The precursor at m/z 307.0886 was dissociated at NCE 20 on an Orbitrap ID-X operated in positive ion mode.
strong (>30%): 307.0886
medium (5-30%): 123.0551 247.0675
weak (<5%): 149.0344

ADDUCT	[M+H]+
CANDIDATE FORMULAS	C13H14F4N2S (-0.2 ppm), C12H17Cl2FN4 (-0.3 ppm), C15H12F2N2O3 (-0.9 ppm), C8H9F3N8O2 (+4.1 ppm); 35 CHNOPSFCl formulas within 5 ppm
FORMULA	C15H12F2N2O3
NEUTRAL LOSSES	C2H4O2 (acetic acid) to 247.0675
SMILES	O=C(O)CC(NC(=O)c1ccncc1)c1ccc(F)cc1F
